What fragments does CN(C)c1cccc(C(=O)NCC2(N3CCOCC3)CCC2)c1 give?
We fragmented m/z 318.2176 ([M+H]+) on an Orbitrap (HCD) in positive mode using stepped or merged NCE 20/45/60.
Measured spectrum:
dominant (> 30 %): 120.080 / 148.076 / 318.217
intermediate (5–30 %): 69.070 / 126.091 / 138.091 / 154.123 / 231.150
